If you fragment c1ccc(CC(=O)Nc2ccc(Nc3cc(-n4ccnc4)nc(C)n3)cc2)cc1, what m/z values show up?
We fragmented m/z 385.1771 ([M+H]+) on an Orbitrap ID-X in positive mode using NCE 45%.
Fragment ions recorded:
**High (over 30%)** 69.045 [C3H5N2+]	93.057 [C6H7N+]	227.081	276.113	385.177 [C22H21N6O+]
**Mid (5 to 30%)** 44.049	84.081	91.054 [C7H7+]	131.060 [C8H7N2+]	155.118	158.071	185.071	266.127	267.135 [C14H15N6+]	286.110	317.140 [C19H17N4O+]
